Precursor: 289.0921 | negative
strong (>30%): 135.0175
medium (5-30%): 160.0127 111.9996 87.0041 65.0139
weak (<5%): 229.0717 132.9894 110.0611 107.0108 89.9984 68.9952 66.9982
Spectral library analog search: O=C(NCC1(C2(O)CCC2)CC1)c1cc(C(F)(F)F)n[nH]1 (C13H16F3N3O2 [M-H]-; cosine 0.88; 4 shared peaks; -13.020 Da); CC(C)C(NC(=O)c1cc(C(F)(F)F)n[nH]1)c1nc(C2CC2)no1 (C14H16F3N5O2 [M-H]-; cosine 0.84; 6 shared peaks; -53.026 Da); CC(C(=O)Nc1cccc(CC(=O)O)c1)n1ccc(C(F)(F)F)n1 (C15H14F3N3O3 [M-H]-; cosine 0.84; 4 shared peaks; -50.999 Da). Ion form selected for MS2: [M-H]-. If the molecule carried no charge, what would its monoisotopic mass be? 290.0991. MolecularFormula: C11H13F3N4O2. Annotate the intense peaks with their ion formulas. 160.0127 C5HF3N3-, 135.0175 C4H2F3N2-, 65.0139 C3HN2-. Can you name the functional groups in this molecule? amide; piperidine; pyrazole; trifluoromethyl. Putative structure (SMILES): c1c(C(=O)N2CCCC(C(N)=O)C2)n[nH]c1C(F)(F)F. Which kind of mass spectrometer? Bruker timsTOF Pro 2. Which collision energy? 60 eV. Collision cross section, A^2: 158.3.
